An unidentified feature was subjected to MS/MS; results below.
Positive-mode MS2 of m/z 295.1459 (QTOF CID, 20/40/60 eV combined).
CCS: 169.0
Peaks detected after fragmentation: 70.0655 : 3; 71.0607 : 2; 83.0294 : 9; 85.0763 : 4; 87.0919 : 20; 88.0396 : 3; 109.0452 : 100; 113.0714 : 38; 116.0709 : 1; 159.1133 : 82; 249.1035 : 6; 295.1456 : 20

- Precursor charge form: [M+H]+
- Give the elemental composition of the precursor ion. C15H20FN2O3+
- Losses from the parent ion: C2H6O (ethanol) to 249.1035
- What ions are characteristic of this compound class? 109.0452 = fluorobenzyl
- Which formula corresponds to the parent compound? C15H19FN2O3
- Compound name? ethyl 4-[2-(2-fluorophenyl)acetyl]piperazine-1-carboxylate
- Report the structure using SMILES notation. CCOC(=O)N1CCN(C(=O)Cc2ccccc2F)CC1
